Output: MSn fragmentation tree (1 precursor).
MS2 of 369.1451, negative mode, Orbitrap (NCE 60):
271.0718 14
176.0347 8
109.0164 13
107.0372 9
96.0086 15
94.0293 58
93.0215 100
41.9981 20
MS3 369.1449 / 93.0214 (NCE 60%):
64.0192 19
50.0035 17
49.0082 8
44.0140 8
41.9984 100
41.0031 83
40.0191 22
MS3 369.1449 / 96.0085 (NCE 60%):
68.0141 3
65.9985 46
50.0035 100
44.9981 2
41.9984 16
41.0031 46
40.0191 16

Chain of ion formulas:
C20H21N2O5-, minus C15H18NO4 gives C5H3NO-
Precursor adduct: [M-H]-. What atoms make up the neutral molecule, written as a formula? C20H22N2O5. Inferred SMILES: COC(=O)c1ccc(NC(=O)c2ccnc(OCC3CCOCC3)c2)cc1.
